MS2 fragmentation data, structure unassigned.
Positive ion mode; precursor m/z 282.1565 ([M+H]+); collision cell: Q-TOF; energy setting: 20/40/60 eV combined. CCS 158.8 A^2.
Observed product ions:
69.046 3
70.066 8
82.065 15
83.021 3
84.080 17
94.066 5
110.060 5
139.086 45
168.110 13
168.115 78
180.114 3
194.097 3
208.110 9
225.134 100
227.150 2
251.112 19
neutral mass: 281.1488
fragments: 251.112 C11H15N4O3+, 225.134 C10H17N4O2+, 208.110 C10H14N3O2+, 168.115 C8H14N3O+, 139.086 C7H11N2O+, 84.080 C5H10N+, 82.065 C5H8N+, 70.066 C4H8N+
formula: C12H19N5O3
groups: amide, urea, piperidine
smiles: CNC(=O)NCC(=O)N1CCCC(c2nc(C)no2)C1
name: 3-methyl-1-{2-[3-(3-methyl-1,2,4-oxadiazol-5-yl)piperidin-1-yl]-2-oxoethyl}urea
